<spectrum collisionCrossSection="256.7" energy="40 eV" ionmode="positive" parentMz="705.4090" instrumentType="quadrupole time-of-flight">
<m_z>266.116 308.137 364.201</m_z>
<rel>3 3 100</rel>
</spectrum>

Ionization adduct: [2M+Na]+
Determine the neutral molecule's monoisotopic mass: 341.2103
Proposed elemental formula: C20H27N3O2
Identify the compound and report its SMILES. CN(C(=O)CCc1nc(C(C)(C)C)no1)C1CCc2ccccc2C1
Which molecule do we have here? 3-(3-tert-butyl-1,2,4-oxadiazol-5-yl)-N-methyl-N-(1,2,3,4-tetrahydronaphthalen-2-yl)propanamide
